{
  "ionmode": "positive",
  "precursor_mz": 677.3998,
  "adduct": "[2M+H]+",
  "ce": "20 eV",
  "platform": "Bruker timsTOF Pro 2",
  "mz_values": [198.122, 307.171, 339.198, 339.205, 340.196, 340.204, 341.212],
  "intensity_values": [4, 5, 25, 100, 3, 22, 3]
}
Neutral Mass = 338.1954
Formula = C16H26N4O4
Rdbe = 6
Smiles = COC1(CNC(=O)NC(c2nc(C)no2)C2CCOCC2)CCC1
